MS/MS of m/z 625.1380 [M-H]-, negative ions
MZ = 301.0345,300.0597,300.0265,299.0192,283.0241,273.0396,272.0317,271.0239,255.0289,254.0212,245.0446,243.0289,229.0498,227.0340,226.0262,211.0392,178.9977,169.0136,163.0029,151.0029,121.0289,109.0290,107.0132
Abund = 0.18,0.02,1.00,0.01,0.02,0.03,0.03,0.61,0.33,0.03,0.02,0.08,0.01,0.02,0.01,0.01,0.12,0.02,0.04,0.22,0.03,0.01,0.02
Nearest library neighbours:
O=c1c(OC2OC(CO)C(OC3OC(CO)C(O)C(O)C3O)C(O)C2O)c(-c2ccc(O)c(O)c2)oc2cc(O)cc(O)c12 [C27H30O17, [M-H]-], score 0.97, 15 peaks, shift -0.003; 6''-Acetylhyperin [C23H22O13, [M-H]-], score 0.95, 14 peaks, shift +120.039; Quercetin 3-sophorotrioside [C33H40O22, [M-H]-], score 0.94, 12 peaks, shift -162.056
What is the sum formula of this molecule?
C27H30O17
Fragment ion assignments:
301.0345 C15H9O7-; 300.0265 C15H8O7-; 272.0317 C14H8O6-; 271.0239 C14H7O6-; 255.0289 C14H7O5-; 254.0212 C14H6O5-; 163.0029 C8H3O4-; 151.0029 C7H3O4-
Class-specific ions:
151.0029 = flavonoid A-ring RDA ion (1,3A-)
NP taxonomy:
Shikimates and Phenylpropanoids / Flavonoids
Can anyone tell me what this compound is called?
Quercetin 3-gentiobioside
Connectivity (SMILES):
O=c1c(OC2OC(COC3OC(CO)C(O)C(O)C3O)C(O)C(O)C2O)c(-c2ccc(O)c(O)c2)oc2cc(O)cc(O)c12
MS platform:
Orbitrap ID-X
CE:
60% (normalized)
